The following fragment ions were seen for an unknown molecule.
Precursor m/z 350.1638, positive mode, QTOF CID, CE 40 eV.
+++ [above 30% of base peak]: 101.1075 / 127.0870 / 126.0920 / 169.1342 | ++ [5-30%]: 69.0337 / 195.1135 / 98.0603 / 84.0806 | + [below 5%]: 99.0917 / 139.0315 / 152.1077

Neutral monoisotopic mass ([M+H]+): 350.1638 - 1.0073 = 349.1565 Da
Of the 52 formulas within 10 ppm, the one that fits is C18H24ClN3O2 (+2.3 ppm, RDBE 8).
Proposed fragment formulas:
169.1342 C9H17N2O+, loss of C9H8ClNO
127.0870 C6H11N2O+, loss of C12H14ClNO
126.0920 C7H12NO+, loss of C11H13ClN2O
101.1075 C5H13N2+, loss of C13H12ClNO2
69.0337 C4H5O+, loss of C14H20ClN3O
Output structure O=C(NCCc1ccccc1Cl)N1CCCN(C(=O)C2CC2)CC1, formula C18H24ClN3O2.
